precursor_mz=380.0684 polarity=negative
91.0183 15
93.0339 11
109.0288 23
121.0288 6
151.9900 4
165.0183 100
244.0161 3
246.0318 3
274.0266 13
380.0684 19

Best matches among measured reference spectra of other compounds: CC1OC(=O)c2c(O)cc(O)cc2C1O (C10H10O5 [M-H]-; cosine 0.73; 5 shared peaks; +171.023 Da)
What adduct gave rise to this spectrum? [M-H]-
Neutral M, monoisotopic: 381.0768
From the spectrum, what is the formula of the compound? C21H16ClNO4
Assign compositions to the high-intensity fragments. 274.0266 C14H9ClNO3-; 109.0288 C6H5O2-; 91.0183 C6H3O-
Propose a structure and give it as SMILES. O=C(Nc1ccc(Cl)cc1C(O)c1ccccc1)c1ccc2c(c1)OCO2
Instrument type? Orbitrap ID-X
Which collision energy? merged NCE 20/30/60
